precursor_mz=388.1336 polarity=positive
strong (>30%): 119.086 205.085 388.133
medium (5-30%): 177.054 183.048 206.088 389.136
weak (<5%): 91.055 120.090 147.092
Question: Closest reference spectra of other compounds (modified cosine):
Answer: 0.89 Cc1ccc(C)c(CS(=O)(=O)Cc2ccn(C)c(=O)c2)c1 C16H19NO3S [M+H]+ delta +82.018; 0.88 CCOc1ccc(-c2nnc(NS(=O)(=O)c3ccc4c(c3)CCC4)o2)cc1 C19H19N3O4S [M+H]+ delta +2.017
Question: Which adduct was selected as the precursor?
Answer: [M+H]+
Question: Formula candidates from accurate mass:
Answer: C12H21N9O2S2 (+0.9 ppm), C19H21N3O4S (+2.7 ppm), C9H22F4N5O5P (-8.1 ppm), C14H26ClNO9 (-8.5 ppm); 120 CHNOPSFCl formulas within 10 ppm
Question: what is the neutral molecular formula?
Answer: C19H21N3O4S
Question: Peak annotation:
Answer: 183.048 C9H11O2S+, 147.092 C9H11N2+, 119.086 C9H11+
Question: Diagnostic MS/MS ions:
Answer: 91.055 = benzyl/tropylium
Question: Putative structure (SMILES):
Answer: CCOc1ccc(-c2nnc(NS(=O)(=O)c3cccc(C(C)C)c3)o2)cc1
Question: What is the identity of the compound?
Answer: N-[5-(4-ethoxyphenyl)-1,3,4-oxadiazol-2-yl]-3-(propan-2-yl)benzene-1-sulfonamide
Question: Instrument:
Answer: Bruker timsTOF Pro 2
Question: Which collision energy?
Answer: 20 eV
Question: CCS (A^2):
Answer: 201.6
